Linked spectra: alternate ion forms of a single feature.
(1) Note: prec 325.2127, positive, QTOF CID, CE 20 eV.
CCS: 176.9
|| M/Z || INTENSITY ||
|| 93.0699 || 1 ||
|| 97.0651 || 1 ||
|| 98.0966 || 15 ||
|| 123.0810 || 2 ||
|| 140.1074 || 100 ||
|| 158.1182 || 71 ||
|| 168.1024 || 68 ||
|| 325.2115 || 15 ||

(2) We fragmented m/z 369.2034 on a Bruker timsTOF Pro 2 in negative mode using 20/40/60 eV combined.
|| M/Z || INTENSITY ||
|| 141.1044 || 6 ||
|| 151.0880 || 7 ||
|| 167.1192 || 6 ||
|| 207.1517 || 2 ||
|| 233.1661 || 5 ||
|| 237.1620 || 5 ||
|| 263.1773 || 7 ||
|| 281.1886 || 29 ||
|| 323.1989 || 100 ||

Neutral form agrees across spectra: 324.2054 from 325.2127 as [M+H]+, 324.2052 from 369.2034 as [M+HCOO]-.
FORMULA: C17H28N2O4
FRAGMENTS: from the [M+HCOO]- precursor, 323.1989 C17H27N2O4-, 281.1886 C15H25N2O3-, 263.1773 C15H23N2O2-, 167.1192 C9H15N2O-, 151.0880 C8H11N2O-
SMILES: CC(=O)NC1(C(=O)NC2CC(O)C23CCOCC3)CCCCC1
